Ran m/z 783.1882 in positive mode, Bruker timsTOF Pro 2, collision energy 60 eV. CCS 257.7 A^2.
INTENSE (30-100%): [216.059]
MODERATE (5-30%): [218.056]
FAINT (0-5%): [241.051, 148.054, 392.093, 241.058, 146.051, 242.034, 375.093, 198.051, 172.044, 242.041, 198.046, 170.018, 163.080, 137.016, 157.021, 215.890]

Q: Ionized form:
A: [2M+H]+
Q: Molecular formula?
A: C19H16ClF2N3O2
Q: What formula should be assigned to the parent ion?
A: C38H33Cl2F4N6O4+
Q: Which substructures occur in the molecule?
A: nitrile, urea, benzene ring, morpholine, aryl fluoride, aryl chloride
Q: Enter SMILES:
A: N#Cc1ccc(F)c(CNC(=O)N2CCOC(c3ccc(F)c(Cl)c3)C2)c1
